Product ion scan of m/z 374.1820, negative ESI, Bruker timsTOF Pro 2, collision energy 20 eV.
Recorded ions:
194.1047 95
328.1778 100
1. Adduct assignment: [M+HCOO]-
2. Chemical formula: C17H23N5O2
3. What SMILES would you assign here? C(c1ccccc1)C(CO)NC(=O)NCc1nnc2n1CCCC2
